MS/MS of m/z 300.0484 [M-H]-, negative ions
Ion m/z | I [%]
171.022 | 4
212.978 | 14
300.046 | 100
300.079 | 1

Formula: C11H15N3O3S2
Smiles: c1cc(S(N)(=O)=O)ccc1NC(=S)N1CCOCC1
Name: N-(4-sulfamoylphenyl)morpholine-4-carbothioamide
Instrument: Orbitrap ID-X
Collision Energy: NCE 20
